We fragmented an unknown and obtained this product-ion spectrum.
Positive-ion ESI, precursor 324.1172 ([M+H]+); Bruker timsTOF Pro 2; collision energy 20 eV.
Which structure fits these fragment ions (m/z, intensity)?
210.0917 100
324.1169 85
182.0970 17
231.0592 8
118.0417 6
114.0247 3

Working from [M+H]+: M = 324.1172 - 1.0073 = 323.1099 Da.
Taking C18H17N3OS from the 54 candidates at 10 ppm (+2.1 ppm error, RDBE 12).
Formulas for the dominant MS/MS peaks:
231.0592 C12H11N2OS+, loss of C6H7N
210.0917 C14H12NO+, loss of C4H6N2S
182.0970 C13H12N+, loss of C5H6N2OS
Structure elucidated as Cn1ccnc1SCc1ccc(C(=O)Nc2ccccc2)cc1; its formula is C18H17N3OS.
